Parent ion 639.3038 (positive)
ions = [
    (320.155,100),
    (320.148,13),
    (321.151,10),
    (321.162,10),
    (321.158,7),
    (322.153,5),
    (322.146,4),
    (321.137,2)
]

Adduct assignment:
[2M+H]+
Which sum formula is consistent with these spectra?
C15H21N5OS
Key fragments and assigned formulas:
320.155 C15H22N5OS+
RDBE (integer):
8
Which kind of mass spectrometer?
Bruker timsTOF Pro 2
Collision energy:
40 eV
Collision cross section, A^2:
272.8
